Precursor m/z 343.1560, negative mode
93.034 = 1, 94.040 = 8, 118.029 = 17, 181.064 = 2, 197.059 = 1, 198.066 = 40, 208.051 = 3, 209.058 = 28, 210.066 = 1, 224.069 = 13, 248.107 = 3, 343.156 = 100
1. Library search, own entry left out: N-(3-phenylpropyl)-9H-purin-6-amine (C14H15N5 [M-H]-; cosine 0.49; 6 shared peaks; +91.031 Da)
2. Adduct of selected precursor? [M-H]-
3. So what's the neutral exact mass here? 344.1637
4. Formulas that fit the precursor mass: C21H20N4O (-1.3 ppm), C12H26ClFN4O4 (+1.8 ppm), C11H29N4O4PS (-4.2 ppm), C12H29ClN4O3S (-4.7 ppm); 27 CHNOPSFCl formulas within 5 ppm
5. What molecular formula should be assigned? C21H20N4O
6. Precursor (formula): C21H19N4O-
7. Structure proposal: CCc1cccc(C)c1Nc1c(-c2ccccc2O)nc2cnccn12
8. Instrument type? Orbitrap ID-X
9. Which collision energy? merged NCE 20/45/60
